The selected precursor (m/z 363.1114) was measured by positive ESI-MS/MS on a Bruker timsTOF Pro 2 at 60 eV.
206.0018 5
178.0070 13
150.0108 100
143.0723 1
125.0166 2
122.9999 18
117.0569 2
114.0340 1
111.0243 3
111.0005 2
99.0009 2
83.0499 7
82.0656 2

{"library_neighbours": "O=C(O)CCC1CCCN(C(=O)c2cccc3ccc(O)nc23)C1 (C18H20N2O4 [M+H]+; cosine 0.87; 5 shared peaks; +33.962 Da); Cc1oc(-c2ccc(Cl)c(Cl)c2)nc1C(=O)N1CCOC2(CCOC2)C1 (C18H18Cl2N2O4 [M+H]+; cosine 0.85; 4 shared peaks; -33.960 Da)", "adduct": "[M+H]+", "formula": "C18H19ClN2O4", "fragments": "206.0018 C10H5ClNO2+; 178.0070 C9H5ClNO+; 150.0108 C8H5ClN+; 83.0499 C5H7O+", "smiles": "C1C(C)OC2(CCOC2)CN1C(=O)c1coc(-c2ccccc2Cl)n1"}
